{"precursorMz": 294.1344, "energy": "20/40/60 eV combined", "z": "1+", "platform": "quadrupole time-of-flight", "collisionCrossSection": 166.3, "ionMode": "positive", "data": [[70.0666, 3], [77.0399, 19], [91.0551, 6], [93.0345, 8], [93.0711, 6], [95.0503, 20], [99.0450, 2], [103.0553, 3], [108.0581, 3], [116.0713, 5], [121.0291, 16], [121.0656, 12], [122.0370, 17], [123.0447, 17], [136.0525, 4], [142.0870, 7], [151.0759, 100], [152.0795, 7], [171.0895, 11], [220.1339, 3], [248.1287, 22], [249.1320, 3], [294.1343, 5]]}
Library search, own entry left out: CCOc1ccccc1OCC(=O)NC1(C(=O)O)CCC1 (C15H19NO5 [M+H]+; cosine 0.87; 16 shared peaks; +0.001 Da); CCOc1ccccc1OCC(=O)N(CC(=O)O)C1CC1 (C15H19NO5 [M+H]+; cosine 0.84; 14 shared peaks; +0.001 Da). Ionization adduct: [M+H]+. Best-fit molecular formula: C15H19NO5. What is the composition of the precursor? C15H20NO5+. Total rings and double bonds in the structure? 7. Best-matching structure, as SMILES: C(NC(=O)C(C)Oc1ccccc1OC)(C(=O)O)C1CC1.
